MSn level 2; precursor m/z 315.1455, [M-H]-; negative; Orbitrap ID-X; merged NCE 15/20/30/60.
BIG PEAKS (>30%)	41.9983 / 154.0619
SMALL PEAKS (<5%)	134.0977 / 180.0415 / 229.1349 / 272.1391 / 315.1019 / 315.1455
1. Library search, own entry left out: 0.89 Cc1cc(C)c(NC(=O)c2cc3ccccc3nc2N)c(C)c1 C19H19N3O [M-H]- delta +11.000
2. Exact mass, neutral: 316.1535
3. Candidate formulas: C10H21N8O2P (+0.8 ppm), C16H20N4O3 (-2.4 ppm), C8H22ClFN8O2 (-3.3 ppm), C9H25FN6OS2 (+3.9 ppm); 19 CHNOPSFCl formulas within 5 ppm
4. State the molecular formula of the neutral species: C16H20N4O3
5. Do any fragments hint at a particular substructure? 41.9983 = cyanate
6. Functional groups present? urea; benzene ring; pyrimidine
7. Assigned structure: CCc1ccc(NC(=O)NCc2cn(C)c(=O)[nH]c2=O)cc1C
